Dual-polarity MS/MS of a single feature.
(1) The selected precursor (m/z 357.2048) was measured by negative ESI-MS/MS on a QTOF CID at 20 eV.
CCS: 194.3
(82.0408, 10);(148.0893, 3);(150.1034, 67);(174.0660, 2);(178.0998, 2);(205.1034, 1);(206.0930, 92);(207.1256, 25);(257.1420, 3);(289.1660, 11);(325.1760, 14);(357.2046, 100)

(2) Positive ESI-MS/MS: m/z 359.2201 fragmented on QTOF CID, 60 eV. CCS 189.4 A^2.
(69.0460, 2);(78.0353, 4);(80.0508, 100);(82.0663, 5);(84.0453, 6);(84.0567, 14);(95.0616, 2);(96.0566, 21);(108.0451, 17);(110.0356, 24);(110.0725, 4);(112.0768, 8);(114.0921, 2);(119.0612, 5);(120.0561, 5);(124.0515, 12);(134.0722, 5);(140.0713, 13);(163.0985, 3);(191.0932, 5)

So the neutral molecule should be 358.2121 from 357.2048 as [M-H]-; 358.2128 from 359.2201 as [M+H]+.
Question: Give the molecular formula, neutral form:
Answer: C18H26N6O2
Question: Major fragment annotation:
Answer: from the [M-H]- precursor, 325.1760 C17H21N6O-; 289.1660 C15H21N4O2-; 207.1256 C10H15N4O-; 206.0930 C10H12N3O2-; 150.1034 C8H12N3-
Question: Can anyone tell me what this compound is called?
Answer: N-(1-cyclopentyl-1H-pyrazol-5-yl)-2-[(4R)-2-(1H-imidazol-2-yl)-4-methoxypyrrolidin-1-yl]acetamide
Question: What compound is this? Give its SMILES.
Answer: COC1CC(c2ncc[nH]2)N(CC(=O)Nc2ccnn2C2CCCC2)C1
